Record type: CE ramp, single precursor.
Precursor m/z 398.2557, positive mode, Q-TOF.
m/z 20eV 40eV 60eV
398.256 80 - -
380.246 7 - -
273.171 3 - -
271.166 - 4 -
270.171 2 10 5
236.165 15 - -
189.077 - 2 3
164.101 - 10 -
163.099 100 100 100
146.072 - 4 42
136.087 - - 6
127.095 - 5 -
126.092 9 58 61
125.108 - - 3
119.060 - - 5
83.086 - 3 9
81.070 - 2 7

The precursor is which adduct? [M+H]+
Which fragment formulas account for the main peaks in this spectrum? 270.171 C15H20N5+; 236.165 C14H22NO2+; 163.099 C8H11N4+; 146.072 C8H8N3+; 126.092 C7H12NO+
Anyone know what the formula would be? C22H31N5O2
Propose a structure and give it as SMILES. n1cnc(NC(=O)C2CCC(NC(=O)CC3CCCC3)CC2)c2c(C)c(C)[nH]c12
